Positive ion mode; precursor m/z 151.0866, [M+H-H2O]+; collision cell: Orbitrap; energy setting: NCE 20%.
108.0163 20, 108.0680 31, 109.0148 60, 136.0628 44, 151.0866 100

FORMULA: C8H12N2O2
PRECURSOR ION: C8H11N2O+
FRAGMENTS: 136.0628 C7H8N2O+; 108.0680 C6H8N2+
SMILES: CC(C)(C)c1[nH]cnc1C(=O)O
